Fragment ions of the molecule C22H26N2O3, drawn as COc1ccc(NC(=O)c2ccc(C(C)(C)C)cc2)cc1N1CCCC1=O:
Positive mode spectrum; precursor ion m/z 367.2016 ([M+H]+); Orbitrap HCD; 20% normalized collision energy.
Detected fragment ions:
367.201	100	C22H27N2O3+
161.096	23	C11H13O+
349.191	3	C22H25N2O2+
260.048	2
